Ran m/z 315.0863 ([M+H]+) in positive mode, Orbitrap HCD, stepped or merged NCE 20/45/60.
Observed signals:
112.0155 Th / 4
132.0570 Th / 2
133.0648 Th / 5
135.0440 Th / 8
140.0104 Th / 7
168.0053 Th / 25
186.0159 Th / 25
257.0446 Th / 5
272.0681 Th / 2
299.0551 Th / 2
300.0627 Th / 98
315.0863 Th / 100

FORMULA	C17H14O6
NAME	Pectolinarigenin
SMILES	COc1ccc(-c2cc(=O)c3c(O)c(OC)c(O)cc3o2)cc1
